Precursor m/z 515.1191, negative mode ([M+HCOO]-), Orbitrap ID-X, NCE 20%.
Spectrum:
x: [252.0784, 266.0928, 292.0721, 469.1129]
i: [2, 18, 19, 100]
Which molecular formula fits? C23H17F3N4O4
Please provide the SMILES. c1cccc(Cn2c(=O)c3ncccc3n(CC(=O)Nc3ccc(OC(F)(F)F)cc3)c2=O)c1
Substance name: 2-{3-benzyl-2,4-dioxo-1H,2H,3H,4H-pyrido[3,2-d]pyrimidin-1-yl}-N-[4-(trifluoromethoxy)phenyl]acetamide
